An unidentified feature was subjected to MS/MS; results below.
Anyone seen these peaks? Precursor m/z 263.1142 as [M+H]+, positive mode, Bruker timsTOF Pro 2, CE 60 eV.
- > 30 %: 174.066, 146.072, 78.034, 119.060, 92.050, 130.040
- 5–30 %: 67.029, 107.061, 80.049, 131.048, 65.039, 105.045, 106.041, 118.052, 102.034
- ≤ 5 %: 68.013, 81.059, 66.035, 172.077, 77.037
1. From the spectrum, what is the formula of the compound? C12H14N4O3
2. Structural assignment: COC(=O)CNC(=O)c1cnn2c(C)cc(C)nc12
